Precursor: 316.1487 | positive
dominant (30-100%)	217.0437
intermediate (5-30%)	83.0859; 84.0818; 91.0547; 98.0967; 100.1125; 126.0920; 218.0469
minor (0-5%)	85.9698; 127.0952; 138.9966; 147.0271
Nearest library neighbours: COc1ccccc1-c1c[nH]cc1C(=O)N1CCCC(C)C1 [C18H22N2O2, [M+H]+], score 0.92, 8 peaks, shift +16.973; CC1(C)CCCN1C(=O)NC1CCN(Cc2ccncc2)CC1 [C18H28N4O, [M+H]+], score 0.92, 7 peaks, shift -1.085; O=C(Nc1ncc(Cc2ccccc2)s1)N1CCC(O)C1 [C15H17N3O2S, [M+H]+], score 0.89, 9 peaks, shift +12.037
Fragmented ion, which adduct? [M+H]+
Molecular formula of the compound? C17H21N3OS
Identify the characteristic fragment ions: 91.0547 = benzyl/tropylium, 84.0818 = tetrahydropyridinium (piperidine type)
What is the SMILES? CC1CCCN(C(=O)Nc2ncc(Cc3ccccc3)s2)C1
Instrument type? Bruker timsTOF Pro 2
Which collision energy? 40 eV
CCS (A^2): 181.0
